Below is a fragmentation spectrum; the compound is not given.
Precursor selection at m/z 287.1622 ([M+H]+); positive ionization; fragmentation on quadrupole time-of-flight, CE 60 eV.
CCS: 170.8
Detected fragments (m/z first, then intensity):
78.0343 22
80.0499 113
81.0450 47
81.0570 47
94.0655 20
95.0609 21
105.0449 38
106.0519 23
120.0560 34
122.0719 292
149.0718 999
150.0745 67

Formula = C14H18N6O
Groups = amide; pyrazole
Smiles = Cn1nc(C(=O)NC2CCCn3ncnc32)cc1C1CC1
